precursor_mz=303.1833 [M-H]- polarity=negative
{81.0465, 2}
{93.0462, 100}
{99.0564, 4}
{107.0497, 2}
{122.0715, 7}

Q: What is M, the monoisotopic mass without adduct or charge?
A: 304.1899
Q: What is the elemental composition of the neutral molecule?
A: C16H24N4O2
Q: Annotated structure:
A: O=C(CCC1CCCC1)NCC(=O)N1CC(c2ncc[nH]2)C1
Q: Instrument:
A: Bruker timsTOF Pro 2
Q: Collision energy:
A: 60 eV
Q: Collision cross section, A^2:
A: 175.4
